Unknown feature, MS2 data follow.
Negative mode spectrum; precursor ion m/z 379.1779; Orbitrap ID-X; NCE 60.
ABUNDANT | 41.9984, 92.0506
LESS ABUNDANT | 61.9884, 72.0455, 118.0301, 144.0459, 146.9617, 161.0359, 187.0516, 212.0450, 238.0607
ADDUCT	[M-H]-
NEUTRAL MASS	380.1848
PRECURSOR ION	C21H23N4O3-
FRAGMENTS	187.0516 C10H7N2O2-; 161.0359 C8H5N2O2-; 92.0506 C6H6N-; 72.0455 C3H6NO-; 41.9984 CNO-
DIAGNOSTIC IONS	41.9984 = cyanate
FORMULA	C21H24N4O3
RDBE	12
GROUPS	amide, benzene ring, pyridine
SMILES	CCC(=O)N1CCCN(C(=O)c2cccc(NC(=O)c3cccnc3)c2)CC1
